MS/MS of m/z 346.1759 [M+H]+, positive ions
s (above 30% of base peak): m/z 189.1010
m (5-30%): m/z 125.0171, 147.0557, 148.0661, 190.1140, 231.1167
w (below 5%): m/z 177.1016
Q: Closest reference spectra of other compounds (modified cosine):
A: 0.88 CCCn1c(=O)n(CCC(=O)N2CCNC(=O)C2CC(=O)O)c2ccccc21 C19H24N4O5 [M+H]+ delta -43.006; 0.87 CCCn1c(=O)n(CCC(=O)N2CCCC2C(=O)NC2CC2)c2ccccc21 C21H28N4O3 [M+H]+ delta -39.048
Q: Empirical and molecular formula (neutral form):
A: C18H23N3O4
Q: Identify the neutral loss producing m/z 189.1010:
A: C7H11NO3
Q: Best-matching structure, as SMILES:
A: CCCn1c(=O)n(CCC(=O)N2CCCC2C(=O)O)c2ccccc21
Q: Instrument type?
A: Bruker timsTOF Pro 2
Q: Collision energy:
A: 40 eV
Q: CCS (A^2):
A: 180.4
